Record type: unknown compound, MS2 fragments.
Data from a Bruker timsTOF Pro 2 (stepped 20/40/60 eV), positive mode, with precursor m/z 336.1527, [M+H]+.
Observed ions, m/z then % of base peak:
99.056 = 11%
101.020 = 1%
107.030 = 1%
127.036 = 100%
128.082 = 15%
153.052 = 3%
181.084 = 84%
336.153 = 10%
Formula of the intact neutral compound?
C17H19F2N3O2
Substructures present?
amide; benzene ring; aryl fluoride
Molecular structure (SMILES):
CCc1nnc(CNC(=O)C2(c3cc(F)cc(F)c3)CCCC2)o1
Assigned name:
1-(3,5-difluorophenyl)-N-[(5-ethyl-1,3,4-oxadiazol-2-yl)methyl]cyclopentane-1-carboxamide
